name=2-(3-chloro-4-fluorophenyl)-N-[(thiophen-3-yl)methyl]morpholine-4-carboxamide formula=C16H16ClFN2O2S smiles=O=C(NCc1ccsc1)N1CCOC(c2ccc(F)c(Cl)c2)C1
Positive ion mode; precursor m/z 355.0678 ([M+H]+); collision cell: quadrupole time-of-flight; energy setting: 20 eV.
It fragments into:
high, above 30% of base peak: 216.059 [C10H12ClFNO+]
mid, 5-30%: 97.011 242.038 [C11H10ClFNO2+] 355.068 [C16H17ClFN2O2S+]
low, below 5%: 198.049 [C10H10ClFN+] 271.064 [C12H13ClFN2O2+]
